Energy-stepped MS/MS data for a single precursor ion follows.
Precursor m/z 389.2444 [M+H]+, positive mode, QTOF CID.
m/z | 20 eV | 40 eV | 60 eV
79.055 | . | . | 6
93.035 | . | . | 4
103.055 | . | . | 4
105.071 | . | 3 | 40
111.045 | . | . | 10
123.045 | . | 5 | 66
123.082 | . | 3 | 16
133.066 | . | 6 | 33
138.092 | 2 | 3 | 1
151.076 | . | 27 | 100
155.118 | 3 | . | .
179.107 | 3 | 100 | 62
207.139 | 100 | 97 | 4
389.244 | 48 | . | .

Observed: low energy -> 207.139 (C13H19O2+) base peak; high energy -> 151.076 (C9H11O2+) base peak.
Question: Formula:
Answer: C22H32N2O4
Question: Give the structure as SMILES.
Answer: CCOc1ccc(C(C)(C)C(=O)NC2CCC(=O)NC23CCC3)cc1OCC
